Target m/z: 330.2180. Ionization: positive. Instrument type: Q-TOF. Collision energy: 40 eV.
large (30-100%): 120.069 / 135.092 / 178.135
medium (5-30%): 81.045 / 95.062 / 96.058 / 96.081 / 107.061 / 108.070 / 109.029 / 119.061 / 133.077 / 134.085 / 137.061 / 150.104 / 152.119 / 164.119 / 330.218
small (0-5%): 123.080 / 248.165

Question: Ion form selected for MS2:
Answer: [M+H]+
Question: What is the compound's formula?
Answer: C19H27N3O2
Question: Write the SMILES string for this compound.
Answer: CCCOc1ccc(OCCN2CCCC(c3ccn[nH]3)C2)cc1
